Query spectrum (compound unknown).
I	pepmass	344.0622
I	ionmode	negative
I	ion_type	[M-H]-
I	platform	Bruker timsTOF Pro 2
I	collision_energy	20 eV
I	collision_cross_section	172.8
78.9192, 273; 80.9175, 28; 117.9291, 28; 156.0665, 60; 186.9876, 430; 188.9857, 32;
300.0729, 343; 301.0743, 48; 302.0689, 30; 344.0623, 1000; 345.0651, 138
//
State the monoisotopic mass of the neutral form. 345.0688. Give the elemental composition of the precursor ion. C13H19BrN3O3-. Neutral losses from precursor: CO2 (carbon dioxide) to 300.0729. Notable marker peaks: 78.9192 = bromide. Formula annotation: C13H20BrN3O3. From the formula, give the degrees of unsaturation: 5. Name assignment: (2S,3S)-2-{[4-bromo-3-(propan-2-yl)-1H-pyrazol-5-yl]formamido}-3-methylpentanoic acid. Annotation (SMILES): CCC(C)C(NC(=O)c1[nH]nc(C(C)C)c1Br)C(=O)O.
